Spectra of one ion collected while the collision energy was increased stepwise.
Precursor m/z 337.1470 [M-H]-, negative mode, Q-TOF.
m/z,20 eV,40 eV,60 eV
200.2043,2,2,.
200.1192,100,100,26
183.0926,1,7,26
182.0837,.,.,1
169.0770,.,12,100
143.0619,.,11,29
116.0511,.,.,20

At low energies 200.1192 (C12H14N3-) dominates the spectrum; 169.0770 (C11H9N2-) does so at high energies.
Label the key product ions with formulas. 200.1192 C12H14N3-, 183.0926 C12H11N2-, 169.0770 C11H9N2-, 143.0619 C9H7N2-. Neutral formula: C19H19FN4O. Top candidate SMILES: CCC(NC(=O)Nc1ccc(F)cc1)c1nc(-c2ccccc2)c[nH]1. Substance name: 1-(4-fluorophenyl)-3-[1-(4-phenyl-1H-imidazol-2-yl)propyl]urea.
